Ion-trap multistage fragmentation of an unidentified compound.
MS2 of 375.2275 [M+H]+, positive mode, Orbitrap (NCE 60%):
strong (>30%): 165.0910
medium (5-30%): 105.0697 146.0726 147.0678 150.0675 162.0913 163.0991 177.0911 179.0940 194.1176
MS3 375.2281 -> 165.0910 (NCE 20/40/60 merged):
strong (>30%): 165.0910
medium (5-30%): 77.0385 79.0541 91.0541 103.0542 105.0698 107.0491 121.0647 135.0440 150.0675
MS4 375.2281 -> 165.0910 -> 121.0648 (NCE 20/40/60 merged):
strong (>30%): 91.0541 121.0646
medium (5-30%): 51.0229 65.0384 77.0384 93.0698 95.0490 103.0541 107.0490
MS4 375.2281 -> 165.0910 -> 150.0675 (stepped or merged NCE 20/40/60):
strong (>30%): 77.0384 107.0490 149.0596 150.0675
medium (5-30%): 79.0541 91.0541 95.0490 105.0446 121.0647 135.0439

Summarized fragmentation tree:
C21H31N2O4+ -(C11H18N2O2)-> C10H13O2+ -(C2H4O)-> C8H9O+
C21H31N2O4+ -(C11H18N2O2)-> C10H13O2+ -(CH3)-> C9H10O2+
1. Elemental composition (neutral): C21H30N2O4
2. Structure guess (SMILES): COc1cc(CCN)c(Cc2cc(OC)c(OC)cc2CCN)cc1OC
